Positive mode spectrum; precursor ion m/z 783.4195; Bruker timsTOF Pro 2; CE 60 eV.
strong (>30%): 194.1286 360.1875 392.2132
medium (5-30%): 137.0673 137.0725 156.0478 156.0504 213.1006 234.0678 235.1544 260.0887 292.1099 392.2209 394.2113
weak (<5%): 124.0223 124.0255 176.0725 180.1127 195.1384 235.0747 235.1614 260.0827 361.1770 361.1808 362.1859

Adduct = [2M+H]+
Formula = C19H29N5O2S
Fragments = 194.1286 C10H16N3O+, 156.0478 C7H10NOS+, 137.0725 C7H9N2O+
Smiles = COC(C)c1nc(CN2CCCN(C(=O)c3ccn(C(C)C)n3)CC2)cs1
Name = 1-{[2-(1-methoxyethyl)-1,3-thiazol-4-yl]methyl}-4-[1-(propan-2-yl)-1H-pyrazole-3-carbonyl]-1,4-diazepane
